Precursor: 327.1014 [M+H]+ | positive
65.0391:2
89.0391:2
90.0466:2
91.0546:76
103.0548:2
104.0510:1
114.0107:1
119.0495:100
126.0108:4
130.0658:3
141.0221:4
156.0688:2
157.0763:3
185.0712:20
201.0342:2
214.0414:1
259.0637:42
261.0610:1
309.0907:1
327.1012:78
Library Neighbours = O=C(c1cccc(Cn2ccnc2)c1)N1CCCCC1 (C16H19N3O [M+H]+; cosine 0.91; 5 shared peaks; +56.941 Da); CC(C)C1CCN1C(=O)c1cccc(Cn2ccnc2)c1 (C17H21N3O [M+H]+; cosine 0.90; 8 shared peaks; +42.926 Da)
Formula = C17H15ClN4O
Fragments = 259.0637 C14H12ClN2O+, 119.0495 C8H7O+, 91.0546 C7H7+
Smiles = c1ccc(Cn2ccnc2)cc1C(=O)NCc1ccc(Cl)cn1
Instrument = Bruker timsTOF Pro 2
Collision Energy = stepped 20/40/60 eV
Ccs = 190.2
